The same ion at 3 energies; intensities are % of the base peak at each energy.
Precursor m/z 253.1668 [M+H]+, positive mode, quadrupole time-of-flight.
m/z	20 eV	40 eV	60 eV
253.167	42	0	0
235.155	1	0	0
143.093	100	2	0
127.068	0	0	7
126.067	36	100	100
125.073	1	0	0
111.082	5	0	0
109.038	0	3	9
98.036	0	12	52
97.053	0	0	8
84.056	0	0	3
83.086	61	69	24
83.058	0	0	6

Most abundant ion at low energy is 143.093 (C5H11N4O+); at high energy it is 126.067 (C5H8N3O+).
Annotated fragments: 143.093 C5H11N4O+, 126.067 C5H8N3O+, 98.036 C3H4N3O+, 83.086 C6H11+. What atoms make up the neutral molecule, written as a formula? C12H20N4O2. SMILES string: O=C(NCCCc1n[nH]c(=O)[nH]1)C1CCCCC1.
